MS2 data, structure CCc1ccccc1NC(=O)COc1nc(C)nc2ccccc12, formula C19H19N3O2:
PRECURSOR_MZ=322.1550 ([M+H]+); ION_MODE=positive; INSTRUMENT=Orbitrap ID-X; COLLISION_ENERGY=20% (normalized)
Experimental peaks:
abundant (over 30%):
322.155 [C19H20N3O2+]
less abundant (5 to 30%):
161.071 [C9H9N2O+],173.071 [C10H9N2O+],201.066 [C11H9N2O2+]
